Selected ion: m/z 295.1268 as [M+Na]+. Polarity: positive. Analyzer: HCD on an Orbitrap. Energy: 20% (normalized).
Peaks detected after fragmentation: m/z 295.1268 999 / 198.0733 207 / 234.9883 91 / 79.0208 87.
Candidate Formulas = C18H18F2 (-0.3 ppm), C8H16F4N6 (+1.2 ppm), C12H20N2O5 (+1.3 ppm), C13H16N6O (-3.6 ppm); 10 CHNOPSFCl formulas within 5 ppm
Formula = C12H20N2O5
Smiles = COC(=O)NC(C(=O)N1CCCC1C(=O)O)C(C)C
